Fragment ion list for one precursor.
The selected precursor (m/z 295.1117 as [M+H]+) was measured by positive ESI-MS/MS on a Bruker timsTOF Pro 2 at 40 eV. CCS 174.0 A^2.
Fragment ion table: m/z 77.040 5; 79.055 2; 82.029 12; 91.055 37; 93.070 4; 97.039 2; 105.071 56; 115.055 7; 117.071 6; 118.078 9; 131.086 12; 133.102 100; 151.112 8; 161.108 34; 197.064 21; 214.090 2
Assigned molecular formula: C14H18N2O3S
What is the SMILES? CC(C)(C)c1ccc(S(=O)(=O)NCc2cocn2)cc1
